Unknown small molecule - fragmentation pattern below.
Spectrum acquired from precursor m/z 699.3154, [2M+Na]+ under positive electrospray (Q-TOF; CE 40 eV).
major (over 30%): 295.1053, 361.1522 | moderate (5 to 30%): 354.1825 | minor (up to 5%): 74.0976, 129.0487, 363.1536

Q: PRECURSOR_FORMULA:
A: C40H44N4NaO6+
Q: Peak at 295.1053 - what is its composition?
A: C15H16N2NaO3+
Q: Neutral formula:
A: C20H22N2O3
Q: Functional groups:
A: amide, imide, benzene ring
Q: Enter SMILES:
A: Cc1ccc(CCNC(=O)CN2C(=O)C3C4C=CC(C4)C3C2=O)cc1
Q: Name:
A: 2-{3,5-dioxo-4-azatricyclo[5.2.1.0,2,6]dec-8-en-4-yl}-N-[2-(4-methylphenyl)ethyl]acetamide
